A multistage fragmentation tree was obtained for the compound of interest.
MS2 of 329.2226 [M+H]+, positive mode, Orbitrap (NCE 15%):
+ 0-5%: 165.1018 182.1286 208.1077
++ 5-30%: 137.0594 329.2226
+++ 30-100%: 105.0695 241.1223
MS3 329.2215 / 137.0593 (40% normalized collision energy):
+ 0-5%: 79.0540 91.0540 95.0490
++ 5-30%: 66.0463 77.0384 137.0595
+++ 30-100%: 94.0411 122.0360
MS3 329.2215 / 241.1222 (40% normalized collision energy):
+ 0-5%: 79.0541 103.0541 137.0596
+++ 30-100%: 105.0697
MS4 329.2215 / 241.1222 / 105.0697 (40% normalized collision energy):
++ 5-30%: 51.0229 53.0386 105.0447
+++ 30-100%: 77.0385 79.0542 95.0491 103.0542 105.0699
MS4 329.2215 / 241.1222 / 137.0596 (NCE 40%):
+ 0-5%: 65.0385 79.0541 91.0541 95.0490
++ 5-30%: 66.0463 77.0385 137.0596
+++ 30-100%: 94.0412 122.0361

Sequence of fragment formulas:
C20H29N2O2+, minus C12H20N2 gives C8H9O2+
C20H29N2O2+, minus C4H12N2 gives C16H17O2+, minus C8H8O2 gives C8H9+
C20H29N2O2+, minus C4H12N2 gives C16H17O2+, minus C8H8 gives C8H9O2+
Formula: C20H28N2O2
Smiles: COc1cc(CNCCN(C)C)ccc1OCCc1ccccc1
